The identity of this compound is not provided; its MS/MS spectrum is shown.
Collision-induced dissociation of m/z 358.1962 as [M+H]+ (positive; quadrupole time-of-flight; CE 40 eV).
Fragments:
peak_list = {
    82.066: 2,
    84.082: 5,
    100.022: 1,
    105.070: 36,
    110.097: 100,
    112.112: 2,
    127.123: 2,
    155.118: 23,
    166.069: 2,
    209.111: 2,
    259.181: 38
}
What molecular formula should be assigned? C20H27N3OS
Detected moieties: amide; tertiary amine; benzene ring; piperidine; thiazole
Give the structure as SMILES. Cc1csc(C2CCCCN2C(C)C(=O)NC(C)c2ccccc2)n1
